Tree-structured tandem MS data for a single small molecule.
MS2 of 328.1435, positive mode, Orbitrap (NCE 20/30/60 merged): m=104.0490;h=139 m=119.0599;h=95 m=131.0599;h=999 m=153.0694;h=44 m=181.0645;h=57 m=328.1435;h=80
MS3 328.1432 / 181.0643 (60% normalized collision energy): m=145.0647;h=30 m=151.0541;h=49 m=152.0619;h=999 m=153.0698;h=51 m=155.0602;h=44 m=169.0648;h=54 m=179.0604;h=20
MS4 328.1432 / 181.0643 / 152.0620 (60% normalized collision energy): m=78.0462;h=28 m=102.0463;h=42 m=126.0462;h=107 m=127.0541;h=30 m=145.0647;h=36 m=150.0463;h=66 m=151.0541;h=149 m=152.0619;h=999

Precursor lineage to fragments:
C21H18N3O+, minus C8H9N3 gives C13H9O+, minus CHO gives C12H8+
Question: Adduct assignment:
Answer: [M+H]+
Question: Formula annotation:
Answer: C21H17N3O
Question: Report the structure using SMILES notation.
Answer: O=C(NCc1cnn2ccccc12)c1ccc(-c2ccccc2)cc1
